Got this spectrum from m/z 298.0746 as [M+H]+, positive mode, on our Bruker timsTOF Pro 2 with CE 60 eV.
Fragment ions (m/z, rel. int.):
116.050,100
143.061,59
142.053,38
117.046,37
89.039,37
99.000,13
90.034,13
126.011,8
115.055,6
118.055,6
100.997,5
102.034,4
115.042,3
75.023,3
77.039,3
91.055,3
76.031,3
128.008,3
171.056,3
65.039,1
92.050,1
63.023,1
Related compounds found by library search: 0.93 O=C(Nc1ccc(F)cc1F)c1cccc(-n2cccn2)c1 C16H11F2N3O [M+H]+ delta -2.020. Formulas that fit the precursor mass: C16H12ClN3O (+1.5 ppm), C13H13ClFN3O2 (-2.4 ppm), C14H17ClNO2P (-4.1 ppm), C17H7N5O (+7.6 ppm), C12H16N3O2PS (-9.3 ppm); 47 CHNOPSFCl formulas within 10 ppm. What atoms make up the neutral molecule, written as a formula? C16H12ClN3O. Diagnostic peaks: 77.039 = phenyl. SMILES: c1cccc(NC(=O)c2cccc(-n3cccn3)c2)c1Cl.
